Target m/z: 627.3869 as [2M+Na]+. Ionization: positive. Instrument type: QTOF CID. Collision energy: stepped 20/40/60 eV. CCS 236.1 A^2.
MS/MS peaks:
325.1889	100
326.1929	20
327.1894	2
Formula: C18H26N2O2
